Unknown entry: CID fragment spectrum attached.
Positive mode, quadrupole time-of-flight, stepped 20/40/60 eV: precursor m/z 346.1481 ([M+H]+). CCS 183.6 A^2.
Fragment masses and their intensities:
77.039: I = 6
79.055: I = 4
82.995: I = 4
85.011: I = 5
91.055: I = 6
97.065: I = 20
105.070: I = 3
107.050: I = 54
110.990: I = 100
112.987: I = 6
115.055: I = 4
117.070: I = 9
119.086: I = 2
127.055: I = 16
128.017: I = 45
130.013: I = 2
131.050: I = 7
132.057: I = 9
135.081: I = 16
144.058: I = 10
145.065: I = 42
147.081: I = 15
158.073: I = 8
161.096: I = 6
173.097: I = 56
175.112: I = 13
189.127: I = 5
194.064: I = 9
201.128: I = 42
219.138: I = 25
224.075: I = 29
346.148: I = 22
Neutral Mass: 345.1399
Formula: C19H23NO3S
Smiles: CCOc1ccc(C2(CNC(=O)c3cccs3)CCOCC2)cc1
